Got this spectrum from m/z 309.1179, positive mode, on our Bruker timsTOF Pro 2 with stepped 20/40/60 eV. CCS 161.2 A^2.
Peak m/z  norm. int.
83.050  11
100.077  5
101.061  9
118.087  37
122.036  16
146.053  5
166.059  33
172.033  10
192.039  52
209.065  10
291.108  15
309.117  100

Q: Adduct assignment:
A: [M+H]+
Q: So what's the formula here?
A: C11H15F3N4O3
Q: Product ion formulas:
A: 192.039 C6H5F3N3O+; 166.059 C5H7F3N3+; 118.087 C5H12NO2+
Q: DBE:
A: 5
Q: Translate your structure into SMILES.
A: N(C(=O)NC1(CO)CCOC1)c1ccn(CC(F)(F)F)n1
Q: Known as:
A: 3-[3-(hydroxymethyl)oxolan-3-yl]-1-[1-(2,2,2-trifluoroethyl)-1H-pyrazol-3-yl]urea
